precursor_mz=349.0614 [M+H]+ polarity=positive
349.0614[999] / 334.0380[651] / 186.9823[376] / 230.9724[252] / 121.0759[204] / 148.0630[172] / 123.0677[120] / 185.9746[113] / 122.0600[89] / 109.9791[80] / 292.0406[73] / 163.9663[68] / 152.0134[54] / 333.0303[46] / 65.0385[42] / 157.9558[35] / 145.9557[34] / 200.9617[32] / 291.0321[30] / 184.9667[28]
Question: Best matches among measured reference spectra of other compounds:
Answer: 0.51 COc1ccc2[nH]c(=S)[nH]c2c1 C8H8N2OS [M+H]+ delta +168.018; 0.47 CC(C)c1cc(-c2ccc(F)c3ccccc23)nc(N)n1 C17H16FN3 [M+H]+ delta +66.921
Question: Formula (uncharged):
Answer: C16H14Cl2N4O
Question: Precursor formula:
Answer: C16H15Cl2N4O+
Question: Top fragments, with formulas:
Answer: 334.0380 C15H12Cl2N4O+, 186.9823 C7H5Cl2N2+, 121.0759 C7H9N2+
Question: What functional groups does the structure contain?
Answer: amide, aniline nitrogen, benzene ring, pyridine, imidazole, aryl chloride
Question: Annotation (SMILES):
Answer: CN(C)c1ccc(NC(=O)c2cn3cc(Cl)cc(Cl)c3n2)cc1
Question: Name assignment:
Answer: 6,8-dichloro-N-[4-(dimethylamino)phenyl]imidazo[1,2-a]pyridine-2-carboxamide
Question: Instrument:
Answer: Orbitrap ID-X, MSn scans merged into one pseudo-MS2
Question: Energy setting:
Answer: NCE 20/40/45/60 merged
